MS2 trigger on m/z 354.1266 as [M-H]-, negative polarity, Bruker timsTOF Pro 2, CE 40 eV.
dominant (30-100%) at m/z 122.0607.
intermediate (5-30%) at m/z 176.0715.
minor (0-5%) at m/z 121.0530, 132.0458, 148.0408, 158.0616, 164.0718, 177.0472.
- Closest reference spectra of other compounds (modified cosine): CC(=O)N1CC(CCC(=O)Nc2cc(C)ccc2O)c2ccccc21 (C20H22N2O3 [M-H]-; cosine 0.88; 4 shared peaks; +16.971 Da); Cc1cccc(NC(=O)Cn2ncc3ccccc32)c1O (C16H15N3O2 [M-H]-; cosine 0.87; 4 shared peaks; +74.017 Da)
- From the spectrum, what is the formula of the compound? C19H18FN3O3
- Rings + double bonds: 12
- Structure, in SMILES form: Cc1ccc(NC(=O)CCCc2nc(-c3ccc(F)cc3)no2)c(O)c1
